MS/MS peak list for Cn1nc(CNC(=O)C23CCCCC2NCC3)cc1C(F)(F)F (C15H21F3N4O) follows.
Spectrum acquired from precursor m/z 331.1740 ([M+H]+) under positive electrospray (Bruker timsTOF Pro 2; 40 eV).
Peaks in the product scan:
**LARGE** 124.113
**MEDIUM** 163.049 / 95.086
